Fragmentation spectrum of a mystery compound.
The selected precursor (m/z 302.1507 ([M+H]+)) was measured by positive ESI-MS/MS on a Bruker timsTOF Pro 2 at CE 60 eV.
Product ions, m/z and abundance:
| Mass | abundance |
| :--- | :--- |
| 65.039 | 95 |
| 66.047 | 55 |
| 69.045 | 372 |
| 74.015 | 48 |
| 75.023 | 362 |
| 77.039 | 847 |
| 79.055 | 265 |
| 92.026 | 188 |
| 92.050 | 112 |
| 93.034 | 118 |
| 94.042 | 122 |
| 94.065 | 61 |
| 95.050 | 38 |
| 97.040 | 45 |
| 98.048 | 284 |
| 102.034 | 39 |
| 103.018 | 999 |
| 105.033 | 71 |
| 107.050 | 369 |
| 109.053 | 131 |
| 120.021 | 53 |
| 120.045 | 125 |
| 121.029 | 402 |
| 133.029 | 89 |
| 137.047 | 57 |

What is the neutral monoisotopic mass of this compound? 301.1426. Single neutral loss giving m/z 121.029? C9H15N3O. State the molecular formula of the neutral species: C16H19N3O3. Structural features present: amide, benzene ring. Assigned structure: Cc1noc(COc2ccc(C(=O)NC3CCCC3)cc2)n1. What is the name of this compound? N-cyclopentyl-4-[(3-methyl-1,2,4-oxadiazol-5-yl)methoxy]benzamide.
